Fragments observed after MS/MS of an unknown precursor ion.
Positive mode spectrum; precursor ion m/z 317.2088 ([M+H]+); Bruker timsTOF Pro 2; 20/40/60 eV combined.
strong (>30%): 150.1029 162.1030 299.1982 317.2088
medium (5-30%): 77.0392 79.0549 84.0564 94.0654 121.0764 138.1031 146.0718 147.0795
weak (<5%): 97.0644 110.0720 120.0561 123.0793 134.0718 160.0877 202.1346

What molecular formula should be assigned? C16H24N6O
Tentative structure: CCc1cc(C)nc(NCC2CC(c3nncn3C)CC2O)n1
